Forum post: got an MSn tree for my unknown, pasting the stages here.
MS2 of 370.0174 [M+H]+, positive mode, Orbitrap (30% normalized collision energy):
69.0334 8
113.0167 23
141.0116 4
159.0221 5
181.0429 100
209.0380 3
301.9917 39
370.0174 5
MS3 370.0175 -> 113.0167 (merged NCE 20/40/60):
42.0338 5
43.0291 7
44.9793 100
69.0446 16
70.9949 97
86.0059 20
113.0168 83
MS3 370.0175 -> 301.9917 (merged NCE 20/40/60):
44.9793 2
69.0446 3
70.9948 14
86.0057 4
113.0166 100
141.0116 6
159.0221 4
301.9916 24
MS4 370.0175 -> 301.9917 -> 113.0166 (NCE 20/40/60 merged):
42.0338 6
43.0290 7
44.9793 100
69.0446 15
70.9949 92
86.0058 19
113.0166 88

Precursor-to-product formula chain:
C15H14Cl2N3O2S+ -(C11H9Cl2NO2)-> C4H5N2S+
C15H14Cl2N3O2S+ -(C4H4O)-> C11H10Cl2N3OS+ -(C7H5Cl2NO)-> C4H5N2S+
Candidate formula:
C15H13Cl2N3O2S
Candidate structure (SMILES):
O=C(Cc1csc(NC(=O)C2CC2)n1)Nc1ccc(Cl)c(Cl)c1
Name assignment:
N-(4-{[(3,4-dichlorophenyl)carbamoyl]methyl}-1,3-thiazol-2-yl)cyclopropanecarboxamide
